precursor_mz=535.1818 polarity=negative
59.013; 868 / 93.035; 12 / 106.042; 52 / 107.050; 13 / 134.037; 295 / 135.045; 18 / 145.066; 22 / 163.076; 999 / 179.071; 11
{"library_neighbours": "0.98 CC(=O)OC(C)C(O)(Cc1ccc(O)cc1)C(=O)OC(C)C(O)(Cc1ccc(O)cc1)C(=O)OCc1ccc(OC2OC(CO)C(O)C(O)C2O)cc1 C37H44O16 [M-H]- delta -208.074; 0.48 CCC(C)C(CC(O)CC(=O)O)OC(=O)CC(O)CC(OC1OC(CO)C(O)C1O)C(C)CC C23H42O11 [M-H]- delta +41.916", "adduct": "[M-H]-", "candidate_formulas": "C26H32O12 (-0.6 ppm), C28H35ClFO5P (-0.7 ppm), C25H36ClF3N2OS2 (-3.5 ppm), C24H28F3N6O3P (-4.1 ppm); 254 CHNOPSFCl formulas within 5 ppm", "formula": "C26H32O12", "fragments": "163.076 C10H11O2-, 134.037 C8H6O2-, 106.042 C7H6O-, 59.013 C2H3O2-", "class": "Organic oxygen compounds > Organooxygen compounds > Carbohydrates and carbohydrate conjugates", "groups": "ester; phenol; alcohol; glycoside; benzene ring", "smiles": "O(c1ccc(COC(=O)C(O)(Cc2ccc(O)cc2)C(C)OC(C)=O)cc1)C1OC(CO)C(O)C(O)C1O", "instrument": "Orbitrap ID-X", "collision_energy": "60% (normalized)"}
